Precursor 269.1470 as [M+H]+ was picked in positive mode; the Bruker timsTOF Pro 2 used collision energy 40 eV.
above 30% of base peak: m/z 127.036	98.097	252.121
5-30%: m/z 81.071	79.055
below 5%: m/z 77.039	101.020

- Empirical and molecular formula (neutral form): C14H18F2N2O
- Structure, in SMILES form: NCC1CCCCN1C(=O)Cc1ccc(F)c(F)c1
- What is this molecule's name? 1-[2-(aminomethyl)piperidin-1-yl]-2-(3,4-difluorophenyl)ethan-1-one
